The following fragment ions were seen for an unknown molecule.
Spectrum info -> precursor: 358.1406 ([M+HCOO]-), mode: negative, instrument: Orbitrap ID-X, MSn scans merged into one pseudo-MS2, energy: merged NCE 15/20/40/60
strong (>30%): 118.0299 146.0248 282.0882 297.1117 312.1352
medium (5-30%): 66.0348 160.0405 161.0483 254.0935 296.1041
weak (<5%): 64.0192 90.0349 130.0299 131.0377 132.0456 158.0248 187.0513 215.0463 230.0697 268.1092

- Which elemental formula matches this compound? C17H19N3O3
- Groups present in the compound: amide; methoxy; benzene ring; indole
- Identified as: 5,6-dimethoxy-N-[2-(1H-pyrrol-1-yl)ethyl]-1H-indole-2-carboxamide
- Any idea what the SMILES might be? COc1cc2cc(C(=O)NCCn3cccc3)[nH]c2cc1OC
